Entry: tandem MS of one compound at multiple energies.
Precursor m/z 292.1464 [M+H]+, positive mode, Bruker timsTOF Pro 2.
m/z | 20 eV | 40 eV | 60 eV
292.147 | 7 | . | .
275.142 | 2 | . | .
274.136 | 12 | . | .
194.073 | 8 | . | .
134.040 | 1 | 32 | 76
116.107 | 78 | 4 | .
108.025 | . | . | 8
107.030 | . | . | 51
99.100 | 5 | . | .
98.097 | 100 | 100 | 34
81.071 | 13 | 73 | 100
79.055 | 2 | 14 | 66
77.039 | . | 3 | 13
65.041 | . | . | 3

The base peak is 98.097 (C6H12N+) when the collision energy is low and 81.071 (C6H9+) when it is high.
Question: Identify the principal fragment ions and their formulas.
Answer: 274.136 C15H17FN3O+, 134.040 C8H5FN+, 116.107 C6H14NO+, 107.030 C7H4F+, 98.097 C6H12N+, 81.071 C6H9+, 79.055 C6H7+, 77.039 C6H5+
Question: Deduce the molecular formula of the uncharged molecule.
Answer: C15H18FN3O2
Question: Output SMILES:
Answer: N#Cc1ccc(F)c(CNC(=O)NC2CCCCC2O)c1
Question: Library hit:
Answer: 1-[(5-cyano-2-fluorophenyl)methyl]-3-(2-hydroxycyclohexyl)urea
